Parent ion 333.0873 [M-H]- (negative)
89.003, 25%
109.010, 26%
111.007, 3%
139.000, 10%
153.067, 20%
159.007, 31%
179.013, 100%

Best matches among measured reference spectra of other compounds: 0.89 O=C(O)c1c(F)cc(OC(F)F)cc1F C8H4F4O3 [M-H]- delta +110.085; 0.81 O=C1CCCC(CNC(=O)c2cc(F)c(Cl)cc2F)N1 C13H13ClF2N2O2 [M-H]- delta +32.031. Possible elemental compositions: C14H14F4N2O3 (+1.6 ppm), C11H15F5N2O4 (-1.9 ppm), C13H19ClF4O3 (-3.9 ppm), C10H19N6O3PS (-9.3 ppm); 90 CHNOPSFCl formulas within 10 ppm. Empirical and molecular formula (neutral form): C14H14F4N2O3. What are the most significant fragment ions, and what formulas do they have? 179.013 C7H3F4O-, 159.007 C7H2F3O-, 153.067 C7H9N2O2-, 139.000 C7HF2O-, 109.010 C6H2FO-. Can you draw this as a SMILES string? O=C1CCCC(CNC(=O)c2c(F)cc(OC(F)F)cc2F)N1. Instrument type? Bruker timsTOF Pro 2. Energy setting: 20/40/60 eV combined. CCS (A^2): 178.7.
